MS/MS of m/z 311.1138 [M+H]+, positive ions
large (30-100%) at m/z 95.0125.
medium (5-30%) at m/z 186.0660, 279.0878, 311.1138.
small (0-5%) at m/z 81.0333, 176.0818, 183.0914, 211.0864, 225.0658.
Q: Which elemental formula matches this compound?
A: C16H14N4O3
Q: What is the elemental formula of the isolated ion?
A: C16H15N4O3+
Q: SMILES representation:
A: c1(-c2ccco2)nc(Cn2c(COC)nc3ccccc32)no1
Q: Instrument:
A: Orbitrap ID-X
Q: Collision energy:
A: NCE 30
